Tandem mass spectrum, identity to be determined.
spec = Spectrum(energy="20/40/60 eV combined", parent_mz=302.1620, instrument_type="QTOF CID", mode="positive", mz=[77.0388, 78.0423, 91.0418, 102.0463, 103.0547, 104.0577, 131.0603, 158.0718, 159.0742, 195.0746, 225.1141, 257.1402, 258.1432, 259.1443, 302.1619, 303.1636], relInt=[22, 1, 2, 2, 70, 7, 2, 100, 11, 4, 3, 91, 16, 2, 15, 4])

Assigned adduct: [M+H]+. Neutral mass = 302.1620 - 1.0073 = 301.1547 Da.
Formula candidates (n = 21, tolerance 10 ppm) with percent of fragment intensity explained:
C12H20FN5O3 -1.0 ppm, 64%
C13H24N3O3P -2.7 ppm, 61%
C15H19N5O2 +2.8 ppm, 94%
Selected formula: C15H19N5O2 (error +2.8 ppm, RDBE 9).
Interpretation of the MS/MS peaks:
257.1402 C14H17N4O+, loss of formamide (or NH3 + CO) (CH3NO)
158.0718 C9H8N3+, loss of C6H12N2O2
77.0388 C6H5+, loss of C9H15N5O2; phenyl
Fragment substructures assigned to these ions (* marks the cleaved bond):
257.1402 *C1CC(OC)CN1Cc1cnn(-c2ccccc2)n1
158.0718 *Cc1cnn(-c2ccccc2)n1
77.0388 *c1ccccc1
Compound: COC1CC(C(N)=O)N(Cc2cnn(-c3ccccc3)n2)C1; Formula: C15H19N5O2
